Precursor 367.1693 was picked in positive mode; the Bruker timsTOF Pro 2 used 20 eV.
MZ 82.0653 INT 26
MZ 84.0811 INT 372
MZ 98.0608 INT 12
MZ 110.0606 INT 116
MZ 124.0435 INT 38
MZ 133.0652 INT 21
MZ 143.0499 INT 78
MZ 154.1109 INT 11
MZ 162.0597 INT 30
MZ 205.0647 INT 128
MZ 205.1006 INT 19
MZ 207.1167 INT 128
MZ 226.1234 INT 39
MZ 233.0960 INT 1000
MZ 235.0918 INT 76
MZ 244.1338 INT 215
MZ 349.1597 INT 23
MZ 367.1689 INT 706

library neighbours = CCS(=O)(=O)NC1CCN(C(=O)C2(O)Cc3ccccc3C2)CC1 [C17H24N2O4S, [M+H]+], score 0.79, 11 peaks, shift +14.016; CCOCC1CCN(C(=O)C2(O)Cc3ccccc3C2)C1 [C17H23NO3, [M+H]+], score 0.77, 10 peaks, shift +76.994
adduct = [M+H]+
neutral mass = 366.1613
formula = C18H26N2O4S
diagnostic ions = 84.0811 = tetrahydropyridinium (piperidine type)
smiles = c1ccc2c(c1)CC(O)(C(=O)N1CCC(N(CC)S(C)(=O)=O)CC1)C2
